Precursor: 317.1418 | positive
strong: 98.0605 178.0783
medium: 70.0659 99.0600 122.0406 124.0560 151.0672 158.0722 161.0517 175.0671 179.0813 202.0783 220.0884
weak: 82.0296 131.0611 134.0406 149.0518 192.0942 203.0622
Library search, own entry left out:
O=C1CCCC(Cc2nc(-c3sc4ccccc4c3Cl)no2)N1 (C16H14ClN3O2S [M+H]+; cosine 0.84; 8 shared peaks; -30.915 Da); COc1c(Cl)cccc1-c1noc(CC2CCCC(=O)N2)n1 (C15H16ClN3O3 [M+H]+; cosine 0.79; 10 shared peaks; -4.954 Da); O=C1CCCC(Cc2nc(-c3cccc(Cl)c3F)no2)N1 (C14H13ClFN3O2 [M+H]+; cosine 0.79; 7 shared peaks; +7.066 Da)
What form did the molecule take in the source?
[M+H]+
Give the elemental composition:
C16H17FN4O2
Proposed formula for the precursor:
C16H18FN4O2+
Which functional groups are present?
amide, lactam, benzene ring, pyrazole, aryl fluoride
2D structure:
O=C(CC1CCCC(=O)N1)Nc1cnn(-c2ccccc2F)c1
MS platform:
Bruker timsTOF Pro 2
Energy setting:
40 eV
Collision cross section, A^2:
182.4
